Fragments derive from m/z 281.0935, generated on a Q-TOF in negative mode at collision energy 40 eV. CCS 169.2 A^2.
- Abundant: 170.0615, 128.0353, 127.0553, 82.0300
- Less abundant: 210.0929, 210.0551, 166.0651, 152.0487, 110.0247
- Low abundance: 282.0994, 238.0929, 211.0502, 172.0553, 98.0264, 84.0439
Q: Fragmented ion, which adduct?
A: [M-H]-
Q: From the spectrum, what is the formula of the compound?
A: C16H14N2O3
Q: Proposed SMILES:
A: N1C(=O)CCC(NC(=O)c2ccc3ccccc3c2)C1=O
